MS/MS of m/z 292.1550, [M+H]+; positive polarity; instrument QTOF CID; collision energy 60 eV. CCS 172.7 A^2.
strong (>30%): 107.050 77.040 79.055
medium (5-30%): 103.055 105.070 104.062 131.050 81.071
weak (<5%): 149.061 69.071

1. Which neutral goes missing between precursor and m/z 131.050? C7H15NO3
2. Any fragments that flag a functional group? 77.040 = phenyl
3. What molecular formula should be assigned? C16H21NO4
4. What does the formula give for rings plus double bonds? 7
5. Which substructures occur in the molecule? carboxylic acid, amide, benzene ring
6. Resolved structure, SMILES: CC1(C(=O)NCc2ccc(CC(=O)O)cc2)CCOCC1
